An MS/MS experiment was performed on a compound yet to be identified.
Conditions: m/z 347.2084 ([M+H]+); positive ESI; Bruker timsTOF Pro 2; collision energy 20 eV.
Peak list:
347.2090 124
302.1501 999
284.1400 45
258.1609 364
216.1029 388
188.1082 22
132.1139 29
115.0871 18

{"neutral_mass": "346.2005", "precursor_ion": "C18H27N4O3+", "fragments": "302.1501 C16H20N3O3+; 284.1400 C16H18N3O2+; 258.1609 C15H20N3O+; 216.1029 C13H14NO2+", "formula": "C18H26N4O3", "rdbe": "8", "groups": "amide; lactam; urea; benzene ring", "smiles": "Cc1cc(C)cc(N2CCC(C(=O)NCCNC(=O)N(C)C)C2=O)c1", "name": "N-{2-[(dimethylcarbamoyl)amino]ethyl}-1-(3,5-dimethylphenyl)-2-oxopyrrolidine-3-carboxamide"}
